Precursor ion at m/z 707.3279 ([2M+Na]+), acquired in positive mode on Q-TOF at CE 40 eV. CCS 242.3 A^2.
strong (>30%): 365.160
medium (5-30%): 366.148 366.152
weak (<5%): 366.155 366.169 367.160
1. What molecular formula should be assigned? C18H22N4O3
